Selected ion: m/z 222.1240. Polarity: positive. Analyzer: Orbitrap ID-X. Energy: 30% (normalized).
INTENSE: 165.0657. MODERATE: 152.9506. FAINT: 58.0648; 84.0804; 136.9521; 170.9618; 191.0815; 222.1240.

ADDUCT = [M+H]+
NEUTRAL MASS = 221.1164
FORMULA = C11H15N3O2
PRECURSOR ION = C11H16N3O2+
NEUTRAL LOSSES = CH5N (methylamine) to 191.0815
SMILES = CN1CCN(c2cc(C(=O)O)ccn2)CC1
